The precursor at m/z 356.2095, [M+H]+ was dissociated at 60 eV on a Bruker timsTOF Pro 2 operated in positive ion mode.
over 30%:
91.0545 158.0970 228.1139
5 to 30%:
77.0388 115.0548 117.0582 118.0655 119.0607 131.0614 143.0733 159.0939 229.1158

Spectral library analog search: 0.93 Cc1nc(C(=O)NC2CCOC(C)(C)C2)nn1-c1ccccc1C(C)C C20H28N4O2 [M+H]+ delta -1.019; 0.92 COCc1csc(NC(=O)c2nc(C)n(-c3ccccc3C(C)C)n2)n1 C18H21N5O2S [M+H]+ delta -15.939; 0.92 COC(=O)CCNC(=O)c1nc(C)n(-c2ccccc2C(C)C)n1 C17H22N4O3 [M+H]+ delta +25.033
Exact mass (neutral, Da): 355.2008
Which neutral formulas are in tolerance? C16H34FNO2S2 (+2.0 ppm), C19H25N5O2 (+3.9 ppm), C15H30FNO7 (+4.5 ppm), C11H24F3N9O (-9.5 ppm); 31 CHNOPSFCl formulas within 10 ppm
Composition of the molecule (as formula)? C19H25N5O2
MS2 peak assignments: 228.1139 C13H14N3O+, 91.0545 C7H7+, 77.0388 C6H5+
Give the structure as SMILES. CCNC(=O)C1CN(C(=O)c2nc(C)n(-c3ccccc3C(C)C)n2)C1
Give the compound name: N-ethyl-1-{5-methyl-1-[2-(propan-2-yl)phenyl]-1H-1,2,4-triazole-3-carbonyl}azetidine-3-carboxamide
